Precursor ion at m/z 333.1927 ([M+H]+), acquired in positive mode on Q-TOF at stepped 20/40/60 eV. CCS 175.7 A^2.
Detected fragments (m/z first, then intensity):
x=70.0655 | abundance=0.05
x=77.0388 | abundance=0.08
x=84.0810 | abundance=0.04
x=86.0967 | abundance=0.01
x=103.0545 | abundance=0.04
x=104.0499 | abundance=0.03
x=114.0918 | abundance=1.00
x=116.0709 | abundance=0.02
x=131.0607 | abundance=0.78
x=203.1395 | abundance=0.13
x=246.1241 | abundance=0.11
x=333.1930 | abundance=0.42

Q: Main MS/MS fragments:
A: 246.1241 C13H16N3O2+, 203.1395 C9H19N2O3+, 131.0607 C8H7N2+, 114.0918 C6H12NO+, 84.0810 C5H10N+, 77.0388 C6H5+, 70.0655 C4H8N+
Q: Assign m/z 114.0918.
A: C6H12NO+
Q: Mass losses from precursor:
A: C4H9NO (morpholine) to 246.1241
Q: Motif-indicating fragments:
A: 77.0388 = phenyl
Q: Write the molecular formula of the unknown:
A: C17H24N4O3
Q: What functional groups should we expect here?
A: ester, methoxy, tertiary amine, benzene ring, morpholine, pyrazole
Q: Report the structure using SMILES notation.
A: COC(=O)CN(CCN1CCOCC1)Cc1ccc2cn[nH]c2c1
